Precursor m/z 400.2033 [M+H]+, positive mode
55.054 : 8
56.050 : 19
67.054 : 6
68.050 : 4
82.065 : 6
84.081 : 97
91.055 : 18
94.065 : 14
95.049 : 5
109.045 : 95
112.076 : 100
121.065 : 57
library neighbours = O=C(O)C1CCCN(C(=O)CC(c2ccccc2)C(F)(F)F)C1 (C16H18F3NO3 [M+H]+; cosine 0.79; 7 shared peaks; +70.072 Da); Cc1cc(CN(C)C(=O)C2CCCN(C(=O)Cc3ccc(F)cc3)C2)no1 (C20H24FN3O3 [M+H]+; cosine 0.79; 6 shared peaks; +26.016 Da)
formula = C22H26FN3O3
diagnostic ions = 109.045 = fluorobenzyl, 91.055 = benzyl/tropylium, 84.081 = tetrahydropyridinium (piperidine type)
rdbe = 11
smiles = COc1cccc(CNC(=O)N2CCC(C(=O)NCc3ccc(F)cc3)CC2)c1
instrument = Orbitrap ID-X
collision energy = NCE 60
